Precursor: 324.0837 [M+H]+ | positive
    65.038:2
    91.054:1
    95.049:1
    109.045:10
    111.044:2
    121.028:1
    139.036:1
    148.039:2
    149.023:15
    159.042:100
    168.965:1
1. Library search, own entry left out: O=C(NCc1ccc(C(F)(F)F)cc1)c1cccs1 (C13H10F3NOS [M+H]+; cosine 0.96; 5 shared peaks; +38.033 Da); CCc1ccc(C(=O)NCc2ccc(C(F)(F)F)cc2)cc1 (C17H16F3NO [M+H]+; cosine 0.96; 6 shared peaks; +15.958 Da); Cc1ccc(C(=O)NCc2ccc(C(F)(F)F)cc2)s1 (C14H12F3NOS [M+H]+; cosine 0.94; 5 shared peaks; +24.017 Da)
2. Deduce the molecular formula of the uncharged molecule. C16H12F3NO3
3. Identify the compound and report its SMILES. O=C(NCc1cccc(C(F)(F)F)c1)c1ccc2c(c1)OCO2
4. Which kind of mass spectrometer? Orbitrap ID-X
5. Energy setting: NCE 60
